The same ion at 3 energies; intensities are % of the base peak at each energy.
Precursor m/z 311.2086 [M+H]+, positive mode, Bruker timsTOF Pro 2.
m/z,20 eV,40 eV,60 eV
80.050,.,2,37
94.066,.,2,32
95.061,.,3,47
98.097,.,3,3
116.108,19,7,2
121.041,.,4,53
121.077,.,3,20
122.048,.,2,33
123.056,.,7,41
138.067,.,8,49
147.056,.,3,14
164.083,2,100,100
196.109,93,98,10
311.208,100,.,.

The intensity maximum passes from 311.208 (C15H27N4O3+) at low energy to 164.083 (C8H10N3O+) at high energy.
formula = C15H26N4O3
smiles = COCCn1nc(C)c(NC(=O)N2CCCOC(C)C2)c1C
name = N-[1-(2-methoxyethyl)-3,5-dimethyl-1H-pyrazol-4-yl]-2-methyl-1,4-oxazepane-4-carboxamide
